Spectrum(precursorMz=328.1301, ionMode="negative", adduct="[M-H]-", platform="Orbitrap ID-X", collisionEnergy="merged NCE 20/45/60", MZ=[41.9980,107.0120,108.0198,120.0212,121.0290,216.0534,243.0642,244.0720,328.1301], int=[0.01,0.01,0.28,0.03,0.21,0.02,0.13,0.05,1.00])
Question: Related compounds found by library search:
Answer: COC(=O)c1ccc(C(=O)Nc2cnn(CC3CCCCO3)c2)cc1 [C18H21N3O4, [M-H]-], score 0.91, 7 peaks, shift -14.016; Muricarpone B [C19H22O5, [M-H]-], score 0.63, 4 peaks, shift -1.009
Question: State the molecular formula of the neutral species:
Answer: C17H19N3O4
Question: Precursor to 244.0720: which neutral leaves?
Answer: C5H8O
Question: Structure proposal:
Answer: c1cc(C(=O)Nc2cnn(C3CCOCC3)c2)ccc1C(=O)OC
